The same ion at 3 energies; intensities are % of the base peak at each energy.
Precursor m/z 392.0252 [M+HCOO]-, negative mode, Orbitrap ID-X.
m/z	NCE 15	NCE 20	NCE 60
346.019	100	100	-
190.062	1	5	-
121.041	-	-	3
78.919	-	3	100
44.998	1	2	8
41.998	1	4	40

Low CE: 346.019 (C15H13BrN3O2-) most intense. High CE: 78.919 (Br-) most intense.
Fragments: 346.019 C15H13BrN3O2-; 78.919 Br-; 41.998 CNO-
Formula: C15H14BrN3O2
Name: N-{2-[(2-bromobenzoyl)amino]ethyl}isonicotinamide
Smiles: O=C(NCCNC(=O)c1ccccc1Br)c1ccncc1
